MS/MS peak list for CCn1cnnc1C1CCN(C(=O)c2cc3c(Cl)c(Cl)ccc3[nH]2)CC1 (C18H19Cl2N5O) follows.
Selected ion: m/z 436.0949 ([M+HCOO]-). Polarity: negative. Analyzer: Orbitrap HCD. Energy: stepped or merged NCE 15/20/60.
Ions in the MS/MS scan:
BEGIN PEAKS
| 41.998 | 4 | <CNO->
| 151.098 | 9 | <C7H11N4->
| 182.964 | 5 |
| 183.972 | 57 | <C8H4Cl2N->
| 226.978 | 5 | <C9H5Cl2N2O->
| 289.096 | 3 |
| 320.035 | 5 |
| 390.089 | 100 | <C18H18Cl2N5O->
END PEAKS
